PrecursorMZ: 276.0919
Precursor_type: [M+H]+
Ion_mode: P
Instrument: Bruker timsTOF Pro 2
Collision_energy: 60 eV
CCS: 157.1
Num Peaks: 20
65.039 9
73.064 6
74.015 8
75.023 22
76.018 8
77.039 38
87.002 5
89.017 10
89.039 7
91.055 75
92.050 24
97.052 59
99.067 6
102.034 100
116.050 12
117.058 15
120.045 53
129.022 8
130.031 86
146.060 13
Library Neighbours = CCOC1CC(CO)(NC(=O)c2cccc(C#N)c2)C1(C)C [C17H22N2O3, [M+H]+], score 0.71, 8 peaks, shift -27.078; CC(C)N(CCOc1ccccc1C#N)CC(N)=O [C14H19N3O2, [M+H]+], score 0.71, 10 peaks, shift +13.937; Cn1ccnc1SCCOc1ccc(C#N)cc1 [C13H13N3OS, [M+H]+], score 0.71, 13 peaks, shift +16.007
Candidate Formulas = C6H12F3N5O4 (+1.8 ppm), C12H13N5OS (+2.0 ppm), C6H16Cl2FN7 (+6.5 ppm); 31 CHNOPSFCl formulas within 10 ppm
Formula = C12H13N5OS
Fragments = 120.045 C7H6NO+, 117.058 C8H7N+, 102.034 C7H4N+, 97.052 C3H5N4+, 92.050 C6H6N+, 91.055 C7H7+, 77.039 C6H5+, 75.023 C6H3+
Diagnostic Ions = 77.039 = phenyl
Smiles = Cn1c(N)nnc1SCCOc1ccccc1C#N
